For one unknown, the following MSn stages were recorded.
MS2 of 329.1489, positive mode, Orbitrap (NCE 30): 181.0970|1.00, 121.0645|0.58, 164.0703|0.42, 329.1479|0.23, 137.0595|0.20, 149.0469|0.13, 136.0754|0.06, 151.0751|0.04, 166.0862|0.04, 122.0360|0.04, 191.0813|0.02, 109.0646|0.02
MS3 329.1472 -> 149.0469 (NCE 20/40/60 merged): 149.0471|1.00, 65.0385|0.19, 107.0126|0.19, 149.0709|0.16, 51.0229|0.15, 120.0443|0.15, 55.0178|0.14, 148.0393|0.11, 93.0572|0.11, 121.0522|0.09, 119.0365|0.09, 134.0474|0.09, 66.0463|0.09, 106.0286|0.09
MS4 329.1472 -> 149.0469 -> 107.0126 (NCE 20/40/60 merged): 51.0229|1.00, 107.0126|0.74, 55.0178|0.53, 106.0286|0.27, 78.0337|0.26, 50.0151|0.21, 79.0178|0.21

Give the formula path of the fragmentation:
C18H21N2O4+ -(C10H14NO2)-> C8H7NO2+ -(C2H4N)-> C6H3O2+
Which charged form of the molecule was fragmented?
[M+H]+
What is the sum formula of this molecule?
C18H20N2O4
Candidate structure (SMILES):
COc1ccc(CC(=O)NN=Cc2cccc(OC)c2OC)cc1
